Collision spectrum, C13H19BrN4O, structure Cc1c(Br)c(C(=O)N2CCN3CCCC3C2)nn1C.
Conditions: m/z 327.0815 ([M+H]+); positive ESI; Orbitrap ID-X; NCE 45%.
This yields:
mz_array <- c(200.966, 244.008, 125.107, 284.040, 199.982, 110.096, 84.081, 124.100)
intensity_array <- c(100, 14, 8, 7, 7, 2, 2, 2)
ion <- c("C6H6BrN2O+", "C8H11BrN3O+", "C7H13N2+", "C11H15BrN3O+", "C6H7BrN3+", "C7H12N+", "C5H10N+", "C7H12N2+")
